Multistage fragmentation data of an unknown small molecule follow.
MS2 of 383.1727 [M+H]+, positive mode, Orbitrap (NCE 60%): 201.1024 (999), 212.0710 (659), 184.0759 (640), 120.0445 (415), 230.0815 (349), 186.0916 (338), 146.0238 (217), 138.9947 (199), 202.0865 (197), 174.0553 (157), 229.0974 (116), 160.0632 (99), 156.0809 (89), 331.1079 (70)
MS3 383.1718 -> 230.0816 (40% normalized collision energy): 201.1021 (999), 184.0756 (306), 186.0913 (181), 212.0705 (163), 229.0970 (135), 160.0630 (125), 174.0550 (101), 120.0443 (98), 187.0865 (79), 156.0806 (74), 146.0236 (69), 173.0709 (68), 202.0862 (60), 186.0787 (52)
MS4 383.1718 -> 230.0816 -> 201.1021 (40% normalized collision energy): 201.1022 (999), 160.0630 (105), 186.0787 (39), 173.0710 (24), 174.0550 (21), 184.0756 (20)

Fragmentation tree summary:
C20H23N4O4+ -(C7H11N3O)-> C13H12NO3+
{"formula": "C20H22N4O4", "smiles": "NC(=O)c1ccccc1NC(=O)CCCCC(=O)Nc1ccccc1C(N)=O", "name": "N,N'-bis(2-carbamoylphenyl)hexanediamide"}
